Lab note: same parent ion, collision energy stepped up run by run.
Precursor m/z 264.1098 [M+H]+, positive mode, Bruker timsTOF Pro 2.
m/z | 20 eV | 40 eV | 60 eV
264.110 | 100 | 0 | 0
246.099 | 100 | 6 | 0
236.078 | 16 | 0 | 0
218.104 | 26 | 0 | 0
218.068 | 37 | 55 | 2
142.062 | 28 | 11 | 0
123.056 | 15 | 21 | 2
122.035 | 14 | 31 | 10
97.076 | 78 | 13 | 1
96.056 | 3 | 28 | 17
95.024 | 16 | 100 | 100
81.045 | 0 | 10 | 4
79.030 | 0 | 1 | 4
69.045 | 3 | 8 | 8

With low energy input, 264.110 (C11H14N5O3+) is the prominent product ion; with high energy input, 95.024 (C4H3N2O+) is.
FRAGMENTS: 246.099 C11H12N5O2+; 236.078 C9H10N5O3+; 218.104 C10H12N5O+; 218.068 C9H8N5O2+; 142.062 C5H8N3O2+; 123.056 C6H7N2O+; 122.035 C5H4N3O+; 97.076 C5H9N2+
FORMULA: C11H13N5O3
SMILES: CCn1nccc1C(=O)Nc1ccn(CC(=O)O)n1
